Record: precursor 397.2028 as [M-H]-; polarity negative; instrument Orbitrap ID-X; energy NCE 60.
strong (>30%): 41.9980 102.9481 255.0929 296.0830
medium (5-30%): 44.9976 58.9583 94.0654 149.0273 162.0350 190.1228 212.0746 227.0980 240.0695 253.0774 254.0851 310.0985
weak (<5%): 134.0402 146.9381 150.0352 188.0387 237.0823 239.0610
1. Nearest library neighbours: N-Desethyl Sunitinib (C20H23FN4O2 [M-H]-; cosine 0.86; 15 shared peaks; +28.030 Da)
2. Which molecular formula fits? C22H27FN4O2
3. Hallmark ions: 41.9980 = cyanate
4. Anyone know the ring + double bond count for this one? 11
5. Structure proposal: C(C)N(CC)CCNC(=O)c1c(C)[nH]c(C=C2C(=O)Nc3ccc(F)cc32)c1C
6. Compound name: Sunitinib
